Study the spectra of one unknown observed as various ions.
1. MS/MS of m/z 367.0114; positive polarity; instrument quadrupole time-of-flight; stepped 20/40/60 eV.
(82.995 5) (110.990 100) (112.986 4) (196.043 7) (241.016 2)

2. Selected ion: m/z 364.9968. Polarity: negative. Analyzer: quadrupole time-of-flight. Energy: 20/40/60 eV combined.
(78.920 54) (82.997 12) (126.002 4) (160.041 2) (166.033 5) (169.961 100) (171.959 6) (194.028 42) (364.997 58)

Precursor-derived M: 366.0041 from 367.0114 as [M+H]+, 366.0041 from 364.9968 as [M-H]-.
formula	C15H15BrN2O2S
fragments	from the [M-H]- precursor, 194.028 C9H8NO2S-; 169.961 C6H5BrN-; 166.033 C8H8NOS-; 82.997 C4H3S-; 78.920 Br-
smiles	O=C(CCCNC(=O)c1ccsc1)Nc1ccc(Br)cc1
